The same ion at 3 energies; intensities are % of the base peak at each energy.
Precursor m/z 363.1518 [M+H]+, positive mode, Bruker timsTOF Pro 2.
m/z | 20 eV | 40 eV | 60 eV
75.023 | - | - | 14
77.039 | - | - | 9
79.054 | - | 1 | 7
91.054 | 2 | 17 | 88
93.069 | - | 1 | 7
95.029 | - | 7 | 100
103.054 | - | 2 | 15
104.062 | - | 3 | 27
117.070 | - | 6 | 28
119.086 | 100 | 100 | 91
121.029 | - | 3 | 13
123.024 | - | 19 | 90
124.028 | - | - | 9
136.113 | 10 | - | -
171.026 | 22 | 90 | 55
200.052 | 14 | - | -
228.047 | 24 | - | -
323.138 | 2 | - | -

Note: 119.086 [C9H11+] is the top peak at low CE, replaced by 95.029 [C6H4F+] once the energy is high.
- Main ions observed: 228.047 C10H8F2NO3+; 200.052 C9H8F2NO2+; 171.026 C8H5F2O2+; 136.113 C9H14N+; 123.024 C7H4FO+; 121.029 C7H5O2+; 119.086 C9H11+; 117.070 C9H9+
- Deduce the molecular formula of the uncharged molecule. C19H20F2N2O3
- Resolved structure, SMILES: CCc1ccc(CNC(=O)CNC(=O)c2ccccc2OC(F)F)cc1
